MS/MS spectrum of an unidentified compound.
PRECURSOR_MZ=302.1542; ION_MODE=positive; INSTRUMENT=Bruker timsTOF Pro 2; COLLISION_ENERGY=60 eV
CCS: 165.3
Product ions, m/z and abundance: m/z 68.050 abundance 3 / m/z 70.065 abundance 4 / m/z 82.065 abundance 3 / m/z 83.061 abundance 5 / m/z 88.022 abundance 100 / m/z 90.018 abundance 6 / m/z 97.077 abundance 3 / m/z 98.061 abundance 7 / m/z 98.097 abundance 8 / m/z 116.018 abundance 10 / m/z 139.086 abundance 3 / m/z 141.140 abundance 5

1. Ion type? [M+H]+
2. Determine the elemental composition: C13H23N3O3S
3. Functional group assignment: amide; lactam; alcohol; tertiary amine; thioether; piperazine
4. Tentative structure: CC(C)(O)CN1CCN(C(=O)CN2CSCC2=O)CC1
5. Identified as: 3-{2-[4-(2-hydroxy-2-methylpropyl)piperazin-1-yl]-2-oxoethyl}-1,3-thiazolidin-4-one
